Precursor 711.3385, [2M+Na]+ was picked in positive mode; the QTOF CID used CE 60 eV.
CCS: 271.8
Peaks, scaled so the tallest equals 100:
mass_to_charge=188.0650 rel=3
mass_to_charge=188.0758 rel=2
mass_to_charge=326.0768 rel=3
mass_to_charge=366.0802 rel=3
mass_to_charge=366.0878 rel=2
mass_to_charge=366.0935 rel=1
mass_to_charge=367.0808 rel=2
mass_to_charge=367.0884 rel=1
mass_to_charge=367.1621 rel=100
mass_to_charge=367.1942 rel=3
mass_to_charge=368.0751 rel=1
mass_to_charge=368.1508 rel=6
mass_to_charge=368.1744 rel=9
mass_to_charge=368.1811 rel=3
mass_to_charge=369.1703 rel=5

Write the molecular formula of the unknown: C19H24N2O4. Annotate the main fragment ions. 367.1621 C19H24N2NaO4+. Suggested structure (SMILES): COc1cc2c(c(OC)c1)N(C(=O)c1oc(C(C)C)nc1C)CCC2. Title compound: 6,8-dimethoxy-1-[4-methyl-2-(propan-2-yl)-1,3-oxazole-5-carbonyl]-1,2,3,4-tetrahydroquinoline.
